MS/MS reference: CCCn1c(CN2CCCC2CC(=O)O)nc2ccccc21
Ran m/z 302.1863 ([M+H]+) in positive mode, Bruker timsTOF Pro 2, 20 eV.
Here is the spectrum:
302.187 | 1000; 173.108 | 460; 142.087 | 441; 242.166 | 354; 161.108 | 78
Ion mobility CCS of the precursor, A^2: 170.4
